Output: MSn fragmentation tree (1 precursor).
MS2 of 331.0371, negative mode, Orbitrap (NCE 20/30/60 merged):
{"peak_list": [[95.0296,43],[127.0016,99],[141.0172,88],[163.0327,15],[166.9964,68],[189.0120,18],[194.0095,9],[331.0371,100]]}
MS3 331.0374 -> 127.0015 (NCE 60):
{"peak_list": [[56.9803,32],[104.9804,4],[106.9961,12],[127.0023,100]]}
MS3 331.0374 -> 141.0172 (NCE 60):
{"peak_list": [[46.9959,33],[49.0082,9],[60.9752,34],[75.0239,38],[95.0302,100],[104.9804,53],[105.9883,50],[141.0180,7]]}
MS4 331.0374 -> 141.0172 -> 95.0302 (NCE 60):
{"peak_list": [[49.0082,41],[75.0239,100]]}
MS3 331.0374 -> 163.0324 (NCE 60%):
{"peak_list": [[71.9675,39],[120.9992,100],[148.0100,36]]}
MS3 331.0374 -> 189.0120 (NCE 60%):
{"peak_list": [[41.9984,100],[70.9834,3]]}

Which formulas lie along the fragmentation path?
C16H12FN2OS2- -(C10H8N2OS)-> C6H4FS-
C16H12FN2OS2- -(C9H6N2OS)-> C7H6FS- -(CH2S)-> C6H4F-
C16H12FN2OS2- -(C7H7FS)-> C9H5N2OS-
1. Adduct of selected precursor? [M-H]-
2. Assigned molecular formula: C16H13FN2OS2
3. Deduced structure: Cc1nc2cc(NC(=O)CSc3ccc(F)cc3)ccc2s1
